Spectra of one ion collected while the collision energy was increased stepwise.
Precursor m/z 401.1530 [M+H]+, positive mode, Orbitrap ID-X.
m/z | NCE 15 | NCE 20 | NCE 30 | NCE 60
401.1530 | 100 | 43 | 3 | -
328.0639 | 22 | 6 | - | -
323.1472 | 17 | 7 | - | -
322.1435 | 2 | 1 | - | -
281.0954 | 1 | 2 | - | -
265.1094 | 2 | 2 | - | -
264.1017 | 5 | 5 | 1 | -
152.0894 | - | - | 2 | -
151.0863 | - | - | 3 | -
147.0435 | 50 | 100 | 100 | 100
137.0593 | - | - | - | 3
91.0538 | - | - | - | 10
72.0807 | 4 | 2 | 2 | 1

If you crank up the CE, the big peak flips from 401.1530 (C21H25N2O4S+) to 147.0435 (C9H7O2+).
formula: C21H24N2O4S
smiles: CCN(CC)S(=O)(=O)c1ccc2c(c1)CCN2C(=O)c1ccc2c(c1)CCO2
